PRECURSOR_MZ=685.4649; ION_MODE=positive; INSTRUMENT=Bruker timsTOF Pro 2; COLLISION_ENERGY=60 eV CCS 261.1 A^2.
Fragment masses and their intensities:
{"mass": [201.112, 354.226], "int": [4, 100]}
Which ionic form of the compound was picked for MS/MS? [2M+Na]+. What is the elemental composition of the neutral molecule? C18H29N5O. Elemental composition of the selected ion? C36H58N10NaO2+. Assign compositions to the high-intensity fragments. 354.226 C18H29N5NaO+, 201.112 C9H14N4Na+. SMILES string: CCC1CCC(NC(=O)N2CCCN(c3cccnn3)CC2)CC1.
